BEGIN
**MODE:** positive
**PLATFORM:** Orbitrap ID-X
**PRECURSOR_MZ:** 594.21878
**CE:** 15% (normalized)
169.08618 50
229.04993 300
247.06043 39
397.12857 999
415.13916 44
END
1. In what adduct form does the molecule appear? [M+NH4]+
2. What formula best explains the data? C28H32O13
3. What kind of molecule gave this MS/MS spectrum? Lignans, neolignans and related compounds > Lignan lactones > Podophyllotoxins
4. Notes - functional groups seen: lactone; alcohol; methoxy; glycoside; benzene ring
5. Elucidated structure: COc1cc(C2c3cc4c(cc3C(OC3OC(CO)C(O)C(O)C3O)C3COC(=O)C23)OCO4)cc(OC)c1OC
6. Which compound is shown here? Podophyllotoxin 4-O-glucoside
7. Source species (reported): Sinopodophyllum hexandrum, Linum flavum, Linum catharticum, Linum cariense
